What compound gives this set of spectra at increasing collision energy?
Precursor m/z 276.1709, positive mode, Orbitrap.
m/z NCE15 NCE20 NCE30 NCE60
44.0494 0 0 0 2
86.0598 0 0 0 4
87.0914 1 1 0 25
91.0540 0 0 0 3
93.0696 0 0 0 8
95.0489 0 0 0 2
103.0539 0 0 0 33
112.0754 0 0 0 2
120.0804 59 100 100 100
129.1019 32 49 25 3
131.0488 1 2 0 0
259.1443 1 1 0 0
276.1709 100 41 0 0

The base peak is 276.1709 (C15H22N3O2+) when the collision energy is low and 120.0804 (C8H10N+) when it is high.
ADDUCT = [M+H]+
FORMULA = C15H21N3O2
SMILES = CC(=O)N1CCN(C(=O)C(N)Cc2ccccc2)CC1
